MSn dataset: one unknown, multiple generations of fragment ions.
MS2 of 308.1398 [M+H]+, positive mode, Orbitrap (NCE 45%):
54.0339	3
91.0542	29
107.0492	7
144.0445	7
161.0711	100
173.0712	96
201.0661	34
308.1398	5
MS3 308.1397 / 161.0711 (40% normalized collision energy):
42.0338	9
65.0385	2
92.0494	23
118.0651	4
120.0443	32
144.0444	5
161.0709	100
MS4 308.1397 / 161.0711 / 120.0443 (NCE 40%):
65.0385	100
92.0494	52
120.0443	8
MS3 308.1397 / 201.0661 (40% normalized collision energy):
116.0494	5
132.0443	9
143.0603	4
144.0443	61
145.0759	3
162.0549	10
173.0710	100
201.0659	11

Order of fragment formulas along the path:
C18H18N3O2+, minus C9H9NO gives C9H9N2O+, minus C2H3N gives C7H6NO+
C18H18N3O2+, minus C7H9N gives C11H9N2O2+
formula: C18H17N3O2
smiles: Cc1nc(OCC(=O)NCc2ccccc2)c2ccccc2n1
